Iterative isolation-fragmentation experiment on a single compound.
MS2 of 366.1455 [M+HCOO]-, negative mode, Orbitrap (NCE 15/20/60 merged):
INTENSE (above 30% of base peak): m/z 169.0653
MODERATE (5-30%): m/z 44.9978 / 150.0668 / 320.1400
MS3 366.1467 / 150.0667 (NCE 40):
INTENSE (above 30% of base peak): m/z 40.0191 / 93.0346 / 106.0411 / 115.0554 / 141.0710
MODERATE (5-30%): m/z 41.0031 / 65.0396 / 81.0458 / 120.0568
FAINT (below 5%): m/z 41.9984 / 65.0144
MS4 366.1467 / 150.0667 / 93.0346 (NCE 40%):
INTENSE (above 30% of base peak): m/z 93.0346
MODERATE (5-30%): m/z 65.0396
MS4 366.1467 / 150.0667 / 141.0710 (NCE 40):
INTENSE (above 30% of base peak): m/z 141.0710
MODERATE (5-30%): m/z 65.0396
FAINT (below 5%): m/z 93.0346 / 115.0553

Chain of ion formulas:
C20H20N3O4-, minus C13H12O3 gives C7H8N3O-, minus CH3N3 gives C6H5O-
Q: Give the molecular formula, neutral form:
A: C19H19N3O2
Q: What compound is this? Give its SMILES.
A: Cc1cc(C(=O)NCCOc2ccccc2-c2ccccc2)n[nH]1
